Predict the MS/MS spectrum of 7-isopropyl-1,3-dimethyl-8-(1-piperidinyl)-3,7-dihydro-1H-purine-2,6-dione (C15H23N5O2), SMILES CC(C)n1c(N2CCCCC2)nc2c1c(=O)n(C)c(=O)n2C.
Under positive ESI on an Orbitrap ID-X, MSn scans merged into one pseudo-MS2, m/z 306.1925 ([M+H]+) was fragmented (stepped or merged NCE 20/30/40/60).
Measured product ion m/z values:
major [over 30%]: 207.1239, 264.1454 | moderate [5 to 30%]: 69.0446, 84.0806, 111.0915, 179.1290, 192.1004, 306.1923 | minor [up to 5%]: 69.0697, 138.1024, 178.0974
